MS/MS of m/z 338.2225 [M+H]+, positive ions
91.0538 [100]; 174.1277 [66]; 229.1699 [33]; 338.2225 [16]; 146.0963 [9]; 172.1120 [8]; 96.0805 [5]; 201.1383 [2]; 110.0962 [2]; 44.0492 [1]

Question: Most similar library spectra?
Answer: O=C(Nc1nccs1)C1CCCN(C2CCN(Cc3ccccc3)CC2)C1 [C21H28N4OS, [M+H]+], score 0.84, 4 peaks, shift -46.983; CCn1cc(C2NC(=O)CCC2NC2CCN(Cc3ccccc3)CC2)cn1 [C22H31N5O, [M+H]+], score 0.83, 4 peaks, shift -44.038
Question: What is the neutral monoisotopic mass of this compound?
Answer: 337.2154
Question: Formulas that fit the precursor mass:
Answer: C21H27N3O (-0.6 ppm), C16H27F4N3 (+3.3 ppm), C14H24FN9 (+4.0 ppm); 7 CHNOPSFCl formulas within 5 ppm
Question: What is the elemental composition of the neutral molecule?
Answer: C21H27N3O
Question: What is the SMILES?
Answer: Cc1cc(OC2CN(C3CCN(Cc4ccccc4)CC3)C2)ccn1
Question: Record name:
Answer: 4-{[1-(1-benzylpiperidin-4-yl)azetidin-3-yl]oxy}-2-methylpyridine
Question: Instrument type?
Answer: Orbitrap ID-X
Question: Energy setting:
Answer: merged NCE 20/30/60
